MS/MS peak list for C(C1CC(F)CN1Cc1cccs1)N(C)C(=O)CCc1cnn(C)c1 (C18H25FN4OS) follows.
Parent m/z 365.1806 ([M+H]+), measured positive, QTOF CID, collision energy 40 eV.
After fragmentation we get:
- tall, > 30 %: 97.0109
- medium, 5–30 %: 191.0644 102.0719
